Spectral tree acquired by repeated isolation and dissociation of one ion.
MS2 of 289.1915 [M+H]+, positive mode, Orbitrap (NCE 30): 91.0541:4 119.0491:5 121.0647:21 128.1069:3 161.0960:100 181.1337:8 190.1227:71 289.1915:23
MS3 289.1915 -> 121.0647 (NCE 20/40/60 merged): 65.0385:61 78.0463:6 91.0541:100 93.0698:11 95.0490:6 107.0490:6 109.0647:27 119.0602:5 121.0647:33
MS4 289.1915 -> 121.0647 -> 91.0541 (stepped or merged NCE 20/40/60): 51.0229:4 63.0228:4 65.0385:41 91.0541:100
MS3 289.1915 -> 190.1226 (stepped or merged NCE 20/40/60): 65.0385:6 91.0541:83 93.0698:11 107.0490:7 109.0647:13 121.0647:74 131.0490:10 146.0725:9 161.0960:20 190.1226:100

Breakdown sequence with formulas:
C17H25N2O2+ -(C9H16N2O)-> C8H9O+ -(CH2O)-> C7H7+
C17H25N2O2+ -(C5H9NO)-> C12H16NO+
{"formula": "C17H24N2O2", "smiles": "C1CCN(CC(=O)NCC2CC2)C1c1ccccc1OC"}
